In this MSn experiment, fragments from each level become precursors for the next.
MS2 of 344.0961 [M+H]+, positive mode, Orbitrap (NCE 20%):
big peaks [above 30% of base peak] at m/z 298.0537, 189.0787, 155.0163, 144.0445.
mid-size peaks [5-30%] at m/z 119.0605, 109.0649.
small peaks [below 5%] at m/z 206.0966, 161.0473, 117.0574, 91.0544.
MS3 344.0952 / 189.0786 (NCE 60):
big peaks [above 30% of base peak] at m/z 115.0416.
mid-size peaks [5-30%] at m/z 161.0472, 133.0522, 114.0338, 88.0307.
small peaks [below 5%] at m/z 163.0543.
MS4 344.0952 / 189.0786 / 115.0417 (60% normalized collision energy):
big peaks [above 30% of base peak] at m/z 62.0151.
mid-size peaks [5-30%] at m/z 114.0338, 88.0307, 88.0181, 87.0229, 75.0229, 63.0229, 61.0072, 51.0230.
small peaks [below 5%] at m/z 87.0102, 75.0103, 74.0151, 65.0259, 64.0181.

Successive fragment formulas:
C18H18NO4S+, minus C7H7O2S gives C11H11NO2+, minus C3H6O2 gives C8H5N+
Provide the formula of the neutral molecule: C18H17NO4S. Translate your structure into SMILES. CCOC(=O)c1cc2ccccc2n1S(=O)(=O)c1ccc(C)cc1. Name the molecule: NOD-IN-1.
